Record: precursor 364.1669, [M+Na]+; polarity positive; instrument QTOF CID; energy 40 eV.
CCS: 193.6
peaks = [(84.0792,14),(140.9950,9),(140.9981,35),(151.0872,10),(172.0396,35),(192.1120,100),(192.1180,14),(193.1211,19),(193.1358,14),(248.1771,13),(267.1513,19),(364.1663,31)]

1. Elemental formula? C16H27N3O3S
2. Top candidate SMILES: CC(C)c1cc(C(=O)N(C)C2CCS(=O)(=O)C2)nn1C(C)(C)C
